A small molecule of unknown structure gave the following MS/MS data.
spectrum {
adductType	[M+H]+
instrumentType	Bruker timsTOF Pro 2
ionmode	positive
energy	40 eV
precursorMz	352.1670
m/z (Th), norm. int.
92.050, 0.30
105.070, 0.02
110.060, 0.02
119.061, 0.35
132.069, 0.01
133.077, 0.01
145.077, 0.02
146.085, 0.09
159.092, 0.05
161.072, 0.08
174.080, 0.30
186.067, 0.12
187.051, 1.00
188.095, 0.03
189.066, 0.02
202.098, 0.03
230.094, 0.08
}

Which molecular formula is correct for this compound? C20H21N3O3
Q: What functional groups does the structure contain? amide; benzene ring; pyridine; pyrimidine
Chemical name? N-[2-(2,6-dimethylphenoxy)ethyl]-8-methyl-4-oxo-4H-pyrido[1,2-a]pyrimidine-3-carboxamide
What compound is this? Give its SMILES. Cc1ccn2c(=O)c(C(=O)NCCOc3c(C)cccc3C)cnc2c1
